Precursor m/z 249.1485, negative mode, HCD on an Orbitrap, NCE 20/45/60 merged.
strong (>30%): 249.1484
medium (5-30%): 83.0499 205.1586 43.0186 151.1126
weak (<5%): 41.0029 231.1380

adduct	[M-H]-
neutral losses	CO2 (carbon dioxide) to 205.1586
formula	C15H22O3
np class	Terpenoids > Sesquiterpenoids > Eudesmane sesquiterpenoids
groups	carboxylic acid, alcohol
smiles	C(=C)(C(=O)O)C1CC2=C(C)CCCC2(C)CC1O
name	2-[(2R,3S,4aR)-3-hydroxy-4a,8-dimethyl-2,3,4,5,6,7-hexahydro-1H-naphthalen-2-yl]prop-2-enoic acid
reported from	Neopallasia pectinata, Artemisia pectinata
